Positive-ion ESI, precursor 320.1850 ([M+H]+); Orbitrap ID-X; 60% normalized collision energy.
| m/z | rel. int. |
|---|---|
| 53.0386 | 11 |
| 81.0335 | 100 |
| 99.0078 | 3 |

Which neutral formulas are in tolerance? C16H27F2NOS (-1.3 ppm), C18H25NO4 (-2.0 ppm), C9H24F3N7S (+3.5 ppm), C11H25N7O2S (-4.1 ppm); 10 CHNOPSFCl formulas within 5 ppm
Neutral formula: C18H25NO4
Determine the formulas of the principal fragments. 81.0335 C5H5O+; 53.0386 C4H5+
Top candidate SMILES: CCCOC(=O)C1C2C=CC3(CN(C4CCCCC4)C(=O)C13)O2
